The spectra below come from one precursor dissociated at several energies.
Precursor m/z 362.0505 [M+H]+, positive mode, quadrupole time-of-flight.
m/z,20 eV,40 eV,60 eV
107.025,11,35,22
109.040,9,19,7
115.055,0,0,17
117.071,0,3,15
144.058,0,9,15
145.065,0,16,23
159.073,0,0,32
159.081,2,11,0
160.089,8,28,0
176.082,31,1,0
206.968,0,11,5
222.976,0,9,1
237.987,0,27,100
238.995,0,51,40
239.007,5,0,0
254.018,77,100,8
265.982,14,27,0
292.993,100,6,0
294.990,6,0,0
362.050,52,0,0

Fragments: 265.982 C11H9BrNO2+, 254.018 C11H13BrNO+, 238.995 C10H10BrNO+, 237.987 C10H9BrNO+, 206.968 C9H6BrN+, 176.082 C9H10N3O+, 160.089 C9H10N3+, 159.081 C11H11O+
Formula: C16H16BrN3O2
Smiles: COc1ccc(Br)cc1C1CCCN1C(=O)c1cncnc1
Name: 5-[2-(5-bromo-2-methoxyphenyl)pyrrolidine-1-carbonyl]pyrimidine
